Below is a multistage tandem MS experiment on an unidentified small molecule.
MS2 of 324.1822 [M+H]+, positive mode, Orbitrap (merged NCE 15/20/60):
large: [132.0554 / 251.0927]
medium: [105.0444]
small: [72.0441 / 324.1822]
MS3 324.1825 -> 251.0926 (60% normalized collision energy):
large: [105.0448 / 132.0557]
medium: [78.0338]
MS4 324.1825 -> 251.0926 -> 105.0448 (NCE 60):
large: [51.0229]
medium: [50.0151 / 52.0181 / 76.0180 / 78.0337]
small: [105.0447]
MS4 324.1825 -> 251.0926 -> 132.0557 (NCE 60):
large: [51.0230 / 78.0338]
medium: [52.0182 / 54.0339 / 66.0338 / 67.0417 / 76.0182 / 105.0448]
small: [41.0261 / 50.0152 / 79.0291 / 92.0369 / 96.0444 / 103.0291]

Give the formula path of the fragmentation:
C18H22N5O+ -(C4H11N)-> C14H11N4O+ -(C7H5NO)-> C7H6N3+
formula: C18H21N5O
smiles: CCN(CC)C(=O)c1ccc(NCc2cnc3ccnn3c2)cc1
name: N,N-diethyl-4-[({pyrazolo[1,5-a]pyrimidin-6-yl}methyl)amino]benzamide
